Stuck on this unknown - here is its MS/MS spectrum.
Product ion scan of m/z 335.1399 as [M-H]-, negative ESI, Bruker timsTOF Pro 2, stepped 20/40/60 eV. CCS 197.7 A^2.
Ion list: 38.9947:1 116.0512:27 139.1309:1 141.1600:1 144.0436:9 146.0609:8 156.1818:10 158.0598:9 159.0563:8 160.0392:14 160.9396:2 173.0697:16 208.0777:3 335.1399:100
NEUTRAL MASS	336.1474
PRECURSOR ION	C20H19N2O3-
FRAGMENTS	160.0392 C9H6NO2-, 159.0563 C9H7N2O-, 158.0598 C10H8NO-, 146.0609 C9H8NO-, 144.0436 C9H6NO-, 116.0512 C8H6N-
FORMULA	C20H20N2O3
RDBE	12
GROUPS	amide, alcohol, methoxy, benzene ring, indole, pyrrolidine
SMILES	COc1cccc(C2CC(O)CN2C(=O)c2cccc3cc[nH]c23)c1
